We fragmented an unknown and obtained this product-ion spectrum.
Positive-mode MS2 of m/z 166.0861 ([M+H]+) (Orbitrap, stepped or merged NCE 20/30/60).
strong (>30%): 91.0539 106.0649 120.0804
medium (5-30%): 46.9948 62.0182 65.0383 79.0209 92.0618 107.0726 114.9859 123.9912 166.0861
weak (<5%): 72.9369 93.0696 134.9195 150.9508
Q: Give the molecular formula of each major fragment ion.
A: 120.0804 C8H10N+, 107.0726 C7H9N+, 106.0649 C7H8N+, 93.0696 C7H9+, 92.0618 C7H8+, 91.0539 C7H7+
Q: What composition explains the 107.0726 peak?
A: C7H9N+
Q: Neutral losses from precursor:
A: CH2O2 (formic acid (or H2O + CO)) to 120.0804, C2H4O2 (acetic acid) to 106.0649, C2H5NO2 (glycine) to 91.0539
Q: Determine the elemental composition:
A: C9H11NO2
Q: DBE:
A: 5
Q: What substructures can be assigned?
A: carboxylic acid; aniline nitrogen; benzene ring
Q: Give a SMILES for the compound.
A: c1cc(NCC(=O)O)ccc1C
Q: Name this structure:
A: p-Tolylamino-acetic acid
